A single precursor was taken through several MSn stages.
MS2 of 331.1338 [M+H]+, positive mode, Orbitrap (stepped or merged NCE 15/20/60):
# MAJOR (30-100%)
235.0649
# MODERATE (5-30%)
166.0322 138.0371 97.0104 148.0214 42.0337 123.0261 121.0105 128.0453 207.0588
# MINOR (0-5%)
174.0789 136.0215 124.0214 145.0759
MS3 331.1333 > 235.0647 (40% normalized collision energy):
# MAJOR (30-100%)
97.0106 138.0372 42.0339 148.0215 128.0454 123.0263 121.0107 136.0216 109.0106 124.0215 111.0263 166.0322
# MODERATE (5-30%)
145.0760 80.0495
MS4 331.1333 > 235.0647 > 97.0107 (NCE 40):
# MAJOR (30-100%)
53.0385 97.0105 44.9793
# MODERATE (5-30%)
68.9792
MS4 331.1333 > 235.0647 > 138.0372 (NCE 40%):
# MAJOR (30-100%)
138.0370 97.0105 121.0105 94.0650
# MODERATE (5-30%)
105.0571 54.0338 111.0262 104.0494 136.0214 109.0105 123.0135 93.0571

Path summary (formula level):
C15H19N6OS+ -(C5H8N2)-> C10H11N4OS+ -(C5H6N4O)-> C5H5S+
C15H19N6OS+ -(C5H8N2)-> C10H11N4OS+ -(C3H3N3O)-> C7H8NS+
formula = C15H18N6OS
smiles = Cc1cc(C)n(C(CNC(=O)c2cn(C)nn2)c2cccs2)n1
